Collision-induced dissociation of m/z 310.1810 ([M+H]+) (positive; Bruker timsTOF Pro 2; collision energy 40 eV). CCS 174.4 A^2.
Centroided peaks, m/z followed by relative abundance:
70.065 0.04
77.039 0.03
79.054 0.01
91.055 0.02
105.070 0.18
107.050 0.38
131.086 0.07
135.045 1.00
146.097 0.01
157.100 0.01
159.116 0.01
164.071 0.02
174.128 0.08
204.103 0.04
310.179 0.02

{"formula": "C20H23NO2", "smiles": "Cc1ccc(CC2CCCN2Cc2ccc(C(=O)O)cc2)cc1"}
